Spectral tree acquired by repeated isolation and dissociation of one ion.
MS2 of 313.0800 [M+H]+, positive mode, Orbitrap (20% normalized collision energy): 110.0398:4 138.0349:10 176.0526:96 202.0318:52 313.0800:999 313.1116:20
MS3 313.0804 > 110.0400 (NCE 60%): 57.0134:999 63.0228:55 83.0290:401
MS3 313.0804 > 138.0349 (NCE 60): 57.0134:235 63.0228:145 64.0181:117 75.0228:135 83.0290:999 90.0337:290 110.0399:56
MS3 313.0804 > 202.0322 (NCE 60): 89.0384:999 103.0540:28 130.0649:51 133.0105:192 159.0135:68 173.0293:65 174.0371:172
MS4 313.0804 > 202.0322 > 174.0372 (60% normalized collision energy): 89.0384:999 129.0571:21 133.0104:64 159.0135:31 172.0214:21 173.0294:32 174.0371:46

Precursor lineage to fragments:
C17H14FN2OS+ -(C11H9NOS)-> C6H5FN+
C17H14FN2OS+ -(C10H9NS)-> C7H5FNO+
C17H14FN2OS+ -(C6H6FN)-> C11H8NOS+ -(CO)-> C10H8NS+
- what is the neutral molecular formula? C17H13FN2OS
- Inferred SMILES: Cc1nc(-c2ccc(C(=O)Nc3ccccc3F)cc2)cs1
